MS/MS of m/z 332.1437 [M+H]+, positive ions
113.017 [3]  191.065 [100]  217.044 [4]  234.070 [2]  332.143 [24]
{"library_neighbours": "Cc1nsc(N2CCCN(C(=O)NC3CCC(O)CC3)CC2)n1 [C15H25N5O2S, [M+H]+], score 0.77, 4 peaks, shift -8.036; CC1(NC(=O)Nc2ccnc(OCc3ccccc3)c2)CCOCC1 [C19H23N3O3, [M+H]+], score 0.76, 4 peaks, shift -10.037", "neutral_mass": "331.1354", "formula": "C17H21N3O2S", "precursor_ion": "C17H22N3O2S+", "groups": "alcohol, urea, benzene ring, thiazole", "smiles": "O=C(Nc1nc(Cc2ccccc2)cs1)NC1CCC(O)CC1", "instrument": "Bruker timsTOF Pro 2", "collision_energy": "20 eV", "ccs": "186.6"}
